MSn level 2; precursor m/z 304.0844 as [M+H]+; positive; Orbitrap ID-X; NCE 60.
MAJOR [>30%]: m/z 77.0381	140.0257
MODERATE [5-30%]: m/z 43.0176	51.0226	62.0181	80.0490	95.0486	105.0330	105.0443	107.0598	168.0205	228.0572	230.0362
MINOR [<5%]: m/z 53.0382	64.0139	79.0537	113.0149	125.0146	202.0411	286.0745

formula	C15H14ClN3O2
smiles	Cc1ccc(NC(=O)c2cc3c(nn2)CCOC3)c(Cl)c1
